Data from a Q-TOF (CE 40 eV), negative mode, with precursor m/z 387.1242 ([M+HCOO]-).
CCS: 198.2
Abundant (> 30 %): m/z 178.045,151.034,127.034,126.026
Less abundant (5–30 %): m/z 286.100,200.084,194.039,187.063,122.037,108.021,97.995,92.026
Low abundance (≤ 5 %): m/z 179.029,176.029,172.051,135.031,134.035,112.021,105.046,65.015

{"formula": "C16H18N6OS", "smiles": "C#CCCC1(CCNC(=O)c2cnn(-c3nc(CC)cs3)c2)N=N1"}
